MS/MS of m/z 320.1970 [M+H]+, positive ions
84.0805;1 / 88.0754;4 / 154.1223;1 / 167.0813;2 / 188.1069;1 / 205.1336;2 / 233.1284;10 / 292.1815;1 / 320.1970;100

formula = C17H25N3O3
precursor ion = C17H26N3O3+
smiles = O=C(NCC1(N2CCOCC2)CCC1)c1noc2c1CCCC2
instrument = Orbitrap ID-X
collision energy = NCE 20%
